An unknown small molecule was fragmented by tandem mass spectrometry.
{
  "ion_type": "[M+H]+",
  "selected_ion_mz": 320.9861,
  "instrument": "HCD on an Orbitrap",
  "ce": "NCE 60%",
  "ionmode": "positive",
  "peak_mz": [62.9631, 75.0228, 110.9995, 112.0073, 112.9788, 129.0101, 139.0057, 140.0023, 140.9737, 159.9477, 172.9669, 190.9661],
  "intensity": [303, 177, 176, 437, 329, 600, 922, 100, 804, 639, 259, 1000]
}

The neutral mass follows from [M+H]+ as 320.9861 - 1.0073 = 319.9788 Da.
41 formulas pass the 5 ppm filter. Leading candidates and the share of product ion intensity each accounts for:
C10H10ClN2O4PS +0.3 ppm, 100%
C11H10Cl2N2O3S -0.3 ppm, 100%
C7H11ClFN2O5PS -3.3 ppm, 100%
C7H8ClF2N2O6P +3.6 ppm, 100%
Rather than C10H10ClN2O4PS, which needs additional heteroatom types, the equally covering C11H10Cl2N2O3S is selected (-0.3 ppm, RDBE 7).
Fragment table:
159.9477 C6H2Cl2O+, loss of C5H9N2O2S
112.0073 C6H5Cl+, loss of C5H6ClN2O3S
110.9995 C6H4Cl+, loss of C5H7ClN2O3S
Taken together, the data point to COc1c(S(=O)(=O)n2cnc(C)c2)ccc(Cl)c1Cl (C11H10Cl2N2O3S).
